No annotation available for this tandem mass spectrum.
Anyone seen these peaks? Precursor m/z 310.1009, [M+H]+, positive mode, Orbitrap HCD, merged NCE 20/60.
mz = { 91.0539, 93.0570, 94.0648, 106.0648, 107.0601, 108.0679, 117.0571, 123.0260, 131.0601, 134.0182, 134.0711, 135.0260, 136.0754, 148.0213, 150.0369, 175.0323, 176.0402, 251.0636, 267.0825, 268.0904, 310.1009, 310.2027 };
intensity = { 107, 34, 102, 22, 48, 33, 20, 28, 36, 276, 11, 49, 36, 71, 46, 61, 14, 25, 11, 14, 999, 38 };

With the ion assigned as [M+H]+, the free molecule has mass 310.1009 - 1.0073 = 309.0936.
Candidates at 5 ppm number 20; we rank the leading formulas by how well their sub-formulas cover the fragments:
C17H15N3OS +0.1 ppm, 100%
C14H16FN3O2S -3.6 ppm, 98%
C12H15F4N3S +4.3 ppm, 88%
C9H17ClFN7S -0.8 ppm, 74%
Result: C17H15N3OS (+0.1 ppm, RDBE 12). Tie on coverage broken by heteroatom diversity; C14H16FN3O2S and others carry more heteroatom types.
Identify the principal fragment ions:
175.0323 C9H7N2S+, loss of C8H9NO
136.0754 C8H10NO+, loss of C9H6N2S
131.0601 C8H7N2+, loss of C9H9NOS
108.0679 C6H8N2+, loss of C11H8NOS
107.0601 C6H7N2+, loss of C11H9NOS
94.0648 C6H8N+, loss of C11H8N2OS
93.0570 C6H7N+, loss of C11H9N2OS
Which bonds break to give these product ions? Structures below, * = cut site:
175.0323 *Nc1nc(-c2ccccc2)cs1
136.0754 *c1ccc(NC(C)=O)cc1
108.0679 *Nc1ccc(N*)cc1
107.0601 *Nc1ccc(N*)cc1
All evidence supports C17H15N3OS with the connectivity CC(=O)Nc1ccc(Nc2nc(-c3ccccc3)cs2)cc1.
